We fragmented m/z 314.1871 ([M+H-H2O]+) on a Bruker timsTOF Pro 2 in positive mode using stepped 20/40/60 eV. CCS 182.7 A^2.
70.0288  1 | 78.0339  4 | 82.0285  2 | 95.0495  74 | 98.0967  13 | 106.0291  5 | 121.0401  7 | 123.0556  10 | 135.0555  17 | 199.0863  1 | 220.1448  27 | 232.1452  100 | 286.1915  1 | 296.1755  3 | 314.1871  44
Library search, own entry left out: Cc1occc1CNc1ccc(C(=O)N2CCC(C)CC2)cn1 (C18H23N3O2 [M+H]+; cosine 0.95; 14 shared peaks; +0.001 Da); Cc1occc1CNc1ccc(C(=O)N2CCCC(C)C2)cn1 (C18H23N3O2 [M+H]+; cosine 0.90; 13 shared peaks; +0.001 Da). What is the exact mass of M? 331.1896. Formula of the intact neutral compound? C18H25N3O3. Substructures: amide, alcohol, tertiary amine, nitrile, benzene ring, piperazine. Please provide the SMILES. CCC(O)CN1CCN(C(=O)C(C)Oc2ccccc2C#N)CC1.
